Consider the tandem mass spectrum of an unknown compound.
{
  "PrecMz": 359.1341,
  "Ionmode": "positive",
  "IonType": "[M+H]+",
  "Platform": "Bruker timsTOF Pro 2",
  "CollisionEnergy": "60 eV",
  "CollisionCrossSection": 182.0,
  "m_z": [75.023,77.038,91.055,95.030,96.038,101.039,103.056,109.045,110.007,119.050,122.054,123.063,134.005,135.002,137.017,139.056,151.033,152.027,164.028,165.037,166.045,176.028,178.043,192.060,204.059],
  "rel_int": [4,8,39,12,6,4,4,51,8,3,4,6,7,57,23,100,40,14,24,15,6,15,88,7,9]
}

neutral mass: 358.1264
precursor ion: C18H20FN4OS+
fragments: 178.043 C8H8N3S+, 176.028 C8H6N3S+, 164.028 C7H6N3S+, 152.027 C6H6N3S+, 139.056 C8H8FO+, 137.017 C6H5N2S+, 109.045 C7H6F+, 91.055 C7H7+
diagnostic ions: 109.045 = fluorobenzyl, 91.055 = benzyl/tropylium, 77.038 = phenyl
formula: C18H19FN4OS
rdbe: 11
groups: alcohol, tertiary amine, aniline nitrogen, benzene ring, piperazine, thiophene, pyrimidine
smiles: c1(F)ccc(CO)cc1CN1CCN(c2ncnc3sccc23)CC1
